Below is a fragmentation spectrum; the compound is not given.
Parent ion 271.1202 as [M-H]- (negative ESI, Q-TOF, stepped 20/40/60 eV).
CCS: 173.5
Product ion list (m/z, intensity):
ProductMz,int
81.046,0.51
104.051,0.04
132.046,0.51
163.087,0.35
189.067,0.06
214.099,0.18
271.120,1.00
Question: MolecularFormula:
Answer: C14H16N4O2
Question: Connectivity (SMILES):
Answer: CNC(=O)Cc1ccc(NC(=O)c2cnn(C)c2)cc1
